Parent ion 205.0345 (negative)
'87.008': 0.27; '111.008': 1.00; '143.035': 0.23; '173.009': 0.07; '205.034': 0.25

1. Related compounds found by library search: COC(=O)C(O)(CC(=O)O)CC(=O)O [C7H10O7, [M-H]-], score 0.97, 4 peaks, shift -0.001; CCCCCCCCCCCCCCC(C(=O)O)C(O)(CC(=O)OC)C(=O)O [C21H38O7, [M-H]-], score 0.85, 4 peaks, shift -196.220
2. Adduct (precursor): [M-H]-
3. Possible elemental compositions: C6H5F3N4O (+1.1 ppm), C8H9ClF2N2 (-2.2 ppm), C8H11FO3S (+2.3 ppm), C7H10O7 (-4.3 ppm)
4. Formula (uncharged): C7H10O7
5. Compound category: Tricarboxylic acids and derivatives
6. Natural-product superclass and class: Fatty acids; Fatty Acids and Conjugates; Hydroxy fatty acids
7. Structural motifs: carboxylic acid, ester, alcohol, methoxy
8. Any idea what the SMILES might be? COC(=O)CC(O)(CC(=O)O)C(=O)O
9. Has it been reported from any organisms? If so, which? Opuntia ficus-indica
10. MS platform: Orbitrap ID-X
11. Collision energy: 15% (normalized)
